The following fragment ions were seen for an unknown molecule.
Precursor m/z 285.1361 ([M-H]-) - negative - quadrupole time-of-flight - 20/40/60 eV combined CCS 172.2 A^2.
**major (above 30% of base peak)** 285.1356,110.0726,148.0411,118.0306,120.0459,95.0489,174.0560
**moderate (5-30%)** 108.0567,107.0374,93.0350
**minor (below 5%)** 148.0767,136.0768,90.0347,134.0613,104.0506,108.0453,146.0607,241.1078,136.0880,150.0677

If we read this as [M-H]-, the neutral should be 285.1361 + 1.0073 = 286.1434 Da.
Taking C15H18N4O2 from the 24 candidates at 10 ppm (+1.4 ppm error, RDBE 9).
Fragment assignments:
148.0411 C8H6NO2-, loss of C7H11N3
120.0459 C7H6NO-, loss of C8H11N3O
118.0306 C7H4NO-, loss of C8H13N3O
110.0726 C5H8N3-, loss of C10H9NO2
95.0489 C6H7O-, loss of C9H10N4O
Bond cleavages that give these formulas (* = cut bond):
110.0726 *Nc1cc(C)nn1C
95.0489 *Oc1ccccc1*
The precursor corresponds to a C15H18N4O2 species with structure c1(C)cc(NC(=O)CN2CCOc3ccccc32)n(C)n1.
